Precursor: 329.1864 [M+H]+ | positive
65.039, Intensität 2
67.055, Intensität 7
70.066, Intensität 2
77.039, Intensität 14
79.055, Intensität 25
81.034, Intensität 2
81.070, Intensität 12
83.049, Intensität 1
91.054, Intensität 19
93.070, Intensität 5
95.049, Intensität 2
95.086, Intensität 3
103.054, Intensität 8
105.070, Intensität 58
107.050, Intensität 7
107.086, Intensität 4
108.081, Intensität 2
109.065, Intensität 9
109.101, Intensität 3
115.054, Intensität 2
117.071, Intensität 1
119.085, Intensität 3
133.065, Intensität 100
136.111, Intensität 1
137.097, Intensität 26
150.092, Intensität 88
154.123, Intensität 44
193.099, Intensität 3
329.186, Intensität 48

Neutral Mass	328.1787
Formula	C19H24N2O3
Precursor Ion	C19H25N2O3+
Groups	urea; benzene ring
Smiles	O=C(NC1COc2ccccc2C1)NC1C2CCOC2C12CCC2
Name	1-(3,4-dihydro-2H-1-benzopyran-3-yl)-3-{4-oxaspiro[bicyclo[3.2.0]heptane-6,1'-cyclobutan]-7-yl}urea
Instrument	Bruker timsTOF Pro 2
Collision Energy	stepped 20/40/60 eV
Ccs	178.8
